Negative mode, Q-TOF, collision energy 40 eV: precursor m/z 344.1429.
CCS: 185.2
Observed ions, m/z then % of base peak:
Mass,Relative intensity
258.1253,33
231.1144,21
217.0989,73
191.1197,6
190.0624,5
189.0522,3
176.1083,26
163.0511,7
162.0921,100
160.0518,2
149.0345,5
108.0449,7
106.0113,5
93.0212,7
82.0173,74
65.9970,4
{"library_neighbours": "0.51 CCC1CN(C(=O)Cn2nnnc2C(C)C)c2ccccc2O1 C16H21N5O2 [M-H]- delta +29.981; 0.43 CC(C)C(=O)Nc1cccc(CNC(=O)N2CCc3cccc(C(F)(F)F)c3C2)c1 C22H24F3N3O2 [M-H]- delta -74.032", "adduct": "[M+HCOO]-", "formula": "C14H19F2N3O2", "fragments": "258.1253 C14H16N3O2-, 231.1144 C13H15N2O2-, 176.1083 C11H14NO-, 163.0511 C8H7N2O2-, 162.0921 C10H12NO-, 108.0449 C6H6NO-, 106.0113 C3H2F2NO-, 82.0173 C3H2N2O-", "smiles": "O=C(NCc1ccnc(OC2CCCC2)c1)NCC(F)F"}
